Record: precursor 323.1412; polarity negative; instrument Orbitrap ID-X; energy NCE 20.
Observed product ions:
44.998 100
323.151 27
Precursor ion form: [M+HCOO]-
What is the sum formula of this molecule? C15H19FN2O2
Output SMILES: O=C(NC1CC(c2ccccc2F)C1)N1CC(CO)C1
